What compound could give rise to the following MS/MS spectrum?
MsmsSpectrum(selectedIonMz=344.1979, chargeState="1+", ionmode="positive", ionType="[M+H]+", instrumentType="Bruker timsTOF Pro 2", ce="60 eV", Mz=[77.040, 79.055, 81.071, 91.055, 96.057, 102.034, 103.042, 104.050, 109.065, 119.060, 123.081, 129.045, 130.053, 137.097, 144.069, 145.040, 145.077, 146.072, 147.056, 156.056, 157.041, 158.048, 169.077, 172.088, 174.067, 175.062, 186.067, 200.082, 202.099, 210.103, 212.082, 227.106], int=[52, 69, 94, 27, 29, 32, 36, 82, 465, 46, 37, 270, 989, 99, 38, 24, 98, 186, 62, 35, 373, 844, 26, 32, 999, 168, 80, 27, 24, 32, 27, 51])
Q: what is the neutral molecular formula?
C19H25N3O3
Output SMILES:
O=C(NC1CCOC2(CCCCC2)C1)c1ccc2[nH]c(CO)nc2c1
